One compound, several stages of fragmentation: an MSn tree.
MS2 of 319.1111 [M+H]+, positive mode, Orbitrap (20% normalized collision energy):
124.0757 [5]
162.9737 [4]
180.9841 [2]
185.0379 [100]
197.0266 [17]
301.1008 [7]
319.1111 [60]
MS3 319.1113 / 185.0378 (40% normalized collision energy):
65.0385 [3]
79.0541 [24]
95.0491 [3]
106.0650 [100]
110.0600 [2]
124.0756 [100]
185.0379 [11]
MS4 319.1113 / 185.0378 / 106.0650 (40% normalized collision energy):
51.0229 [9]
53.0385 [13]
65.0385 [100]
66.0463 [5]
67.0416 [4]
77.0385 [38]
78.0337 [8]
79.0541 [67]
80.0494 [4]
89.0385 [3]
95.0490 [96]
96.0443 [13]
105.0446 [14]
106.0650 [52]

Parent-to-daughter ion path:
C16H19N2O3S+, minus C9H10O gives C7H9N2O2S+, minus HNO2S gives C7H8N+
1. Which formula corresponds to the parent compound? C16H18N2O3S
2. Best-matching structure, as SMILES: Cc1cccnc1CNS(=O)(=O)c1ccc2c(c1)CC(C)O2
